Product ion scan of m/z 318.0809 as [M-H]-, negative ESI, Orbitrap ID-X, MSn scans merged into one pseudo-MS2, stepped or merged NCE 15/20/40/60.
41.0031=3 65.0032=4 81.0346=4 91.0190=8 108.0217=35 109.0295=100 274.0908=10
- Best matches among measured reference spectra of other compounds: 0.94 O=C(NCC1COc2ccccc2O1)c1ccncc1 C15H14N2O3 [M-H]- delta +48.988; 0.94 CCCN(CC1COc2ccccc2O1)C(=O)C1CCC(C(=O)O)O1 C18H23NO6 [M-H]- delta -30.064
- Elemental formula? C16H17NO4S
- Precursor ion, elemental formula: C16H16NO4S-
- Main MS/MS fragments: 274.0908 C15H16NO2S-; 109.0295 C6H5O2-; 108.0217 C6H4O2-
- SMILES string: CN(CC1COc2ccccc2O1)C(C(=O)O)c1ccsc1
